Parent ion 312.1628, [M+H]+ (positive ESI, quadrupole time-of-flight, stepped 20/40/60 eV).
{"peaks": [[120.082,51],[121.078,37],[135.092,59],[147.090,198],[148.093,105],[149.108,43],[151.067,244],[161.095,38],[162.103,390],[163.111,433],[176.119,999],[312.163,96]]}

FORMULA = C17H18FN5
SMILES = CCc1ncc2c(n1)CN(Cc1nc3c(F)cccc3[nH]1)CC2
